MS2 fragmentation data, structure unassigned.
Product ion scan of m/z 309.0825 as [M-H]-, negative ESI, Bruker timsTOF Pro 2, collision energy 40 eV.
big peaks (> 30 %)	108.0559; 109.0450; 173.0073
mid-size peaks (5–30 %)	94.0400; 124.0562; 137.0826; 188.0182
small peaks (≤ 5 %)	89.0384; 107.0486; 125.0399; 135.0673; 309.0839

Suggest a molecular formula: C13H15FN4O2S. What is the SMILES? Cc1cc(F)cc(S(=O)(=O)N2CCC(c3nnc[nH]3)C2)c1. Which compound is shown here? 3-[1-(3-fluoro-5-methylbenzenesulfonyl)pyrrolidin-3-yl]-4H-1,2,4-triazole.
